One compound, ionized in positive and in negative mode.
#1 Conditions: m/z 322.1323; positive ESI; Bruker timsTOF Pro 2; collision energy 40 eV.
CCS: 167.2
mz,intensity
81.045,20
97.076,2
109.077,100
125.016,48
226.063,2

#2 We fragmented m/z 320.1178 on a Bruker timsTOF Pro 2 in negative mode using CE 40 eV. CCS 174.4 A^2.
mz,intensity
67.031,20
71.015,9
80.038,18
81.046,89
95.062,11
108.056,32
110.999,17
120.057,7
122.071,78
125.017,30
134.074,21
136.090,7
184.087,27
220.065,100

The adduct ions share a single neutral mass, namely 321.1250 from 322.1323 as [M+H]+; 321.1251 from 320.1178 as [M-H]-.
1. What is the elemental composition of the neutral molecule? C16H20ClN3O2
2. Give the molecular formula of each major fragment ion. from the [M-H]- precursor, 220.065 C11H11ClN3-, 125.017 C7H6Cl-, 122.071 C6H8N3-, 81.046 C4H5N2-, 67.031 C3H3N2-
3. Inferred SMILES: C(CC(=O)O)N(Cc1ccccc1Cl)Cc1nccn1CC
